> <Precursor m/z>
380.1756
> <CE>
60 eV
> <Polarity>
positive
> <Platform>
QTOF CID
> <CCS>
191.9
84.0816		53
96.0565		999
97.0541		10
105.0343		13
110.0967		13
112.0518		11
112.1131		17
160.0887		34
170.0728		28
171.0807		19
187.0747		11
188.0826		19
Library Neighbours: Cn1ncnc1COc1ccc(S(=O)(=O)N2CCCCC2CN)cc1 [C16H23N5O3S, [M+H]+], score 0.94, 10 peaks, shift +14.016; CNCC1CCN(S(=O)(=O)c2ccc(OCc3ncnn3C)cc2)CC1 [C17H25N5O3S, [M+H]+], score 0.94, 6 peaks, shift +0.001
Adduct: [M+H]+
Neutral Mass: 379.1678
Formula: C17H25N5O3S
Fragments: 96.0565 C4H6N3+; 84.0816 C5H10N+
Smiles: CC(N)C1CCCCN1S(=O)(=O)c1ccc(OCc2ncnn2C)cc1
